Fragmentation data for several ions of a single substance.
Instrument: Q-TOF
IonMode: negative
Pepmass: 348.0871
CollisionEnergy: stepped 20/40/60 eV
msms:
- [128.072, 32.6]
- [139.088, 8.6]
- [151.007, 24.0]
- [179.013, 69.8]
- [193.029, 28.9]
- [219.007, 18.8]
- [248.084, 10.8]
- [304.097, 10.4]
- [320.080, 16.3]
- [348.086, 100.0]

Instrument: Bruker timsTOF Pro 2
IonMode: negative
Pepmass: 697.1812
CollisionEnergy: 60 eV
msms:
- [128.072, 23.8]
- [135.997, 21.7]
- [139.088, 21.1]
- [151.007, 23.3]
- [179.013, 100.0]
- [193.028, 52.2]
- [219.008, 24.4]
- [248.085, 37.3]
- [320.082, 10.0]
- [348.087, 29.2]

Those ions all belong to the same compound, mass 349.0944 from 348.0871 as [M-H]-; 349.0942 from 697.1812 as [2M-H]-.
Chemical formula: C15H16ClN5O3
Annotate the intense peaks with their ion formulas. from the [M-H]- precursor, 304.097 C14H15ClN5O-; 219.007 C9H4ClN4O-; 193.029 C8H6ClN4-; 179.013 C7H4ClN4-; 128.072 C6H10NO2-
Top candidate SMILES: O=C(O)C1CCCN(C(=O)Cn2nnc(-c3ccc(Cl)cc3)n2)C1
